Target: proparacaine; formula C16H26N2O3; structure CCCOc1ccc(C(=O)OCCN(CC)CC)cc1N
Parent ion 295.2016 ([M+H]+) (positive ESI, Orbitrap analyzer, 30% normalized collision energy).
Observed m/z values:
strong (>30%): 100.112 178.086
medium (5-30%): 72.081 136.039 180.066 222.112
